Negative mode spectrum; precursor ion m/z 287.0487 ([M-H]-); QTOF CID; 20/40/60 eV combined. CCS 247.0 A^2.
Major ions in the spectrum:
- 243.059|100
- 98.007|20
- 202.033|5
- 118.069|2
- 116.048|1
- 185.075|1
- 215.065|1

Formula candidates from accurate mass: C15H5FN6 (0.0 ppm), C9H19Cl2N2O2P (-0.5 ppm), C11H16ClF3OS (-0.9 ppm), C14H12N2O3S (-3.1 ppm); 56 CHNOPSFCl formulas within 10 ppm. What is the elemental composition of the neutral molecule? C14H12N2O3S. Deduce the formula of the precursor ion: C14H11N2O3S-. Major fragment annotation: 243.059 C13H11N2OS-, 202.033 C11H8NOS-, 98.007 C4H4NS-. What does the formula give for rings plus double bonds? 10. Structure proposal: Cc1nc(C(=O)N2CC(C(=O)O)c3ccccc32)cs1. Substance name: 1-(2-methyl-1,3-thiazole-4-carbonyl)-2,3-dihydro-1H-indole-3-carboxylic acid.
